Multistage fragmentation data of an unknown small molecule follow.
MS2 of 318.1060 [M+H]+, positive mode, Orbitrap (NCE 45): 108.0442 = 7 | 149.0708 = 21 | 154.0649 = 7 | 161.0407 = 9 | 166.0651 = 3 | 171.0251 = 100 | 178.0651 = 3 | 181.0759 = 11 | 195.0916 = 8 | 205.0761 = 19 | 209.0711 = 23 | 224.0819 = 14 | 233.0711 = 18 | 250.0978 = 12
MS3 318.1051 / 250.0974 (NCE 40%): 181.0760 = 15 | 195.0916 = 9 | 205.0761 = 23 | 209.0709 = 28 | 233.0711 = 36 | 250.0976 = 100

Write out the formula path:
C16H14F2N3O2+, minus CH2F2O gives C15H12N3O+
Suggest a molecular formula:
C16H13F2N3O2
What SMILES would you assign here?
Cc1[nH]nc2cc(NC(=O)c3cccc(OC(F)F)c3)ccc12
